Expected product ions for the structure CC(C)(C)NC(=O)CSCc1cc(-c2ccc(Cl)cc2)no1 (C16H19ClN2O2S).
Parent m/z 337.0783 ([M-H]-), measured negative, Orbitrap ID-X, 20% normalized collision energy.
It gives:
strong (>30%): 101.0061
medium (5-30%): 57.9752 [CNS-] 146.0639 [C6H12NOS-] 154.0868 200.0744 204.0212 303.0898 337.0771 [C16H18ClN2O2S-]
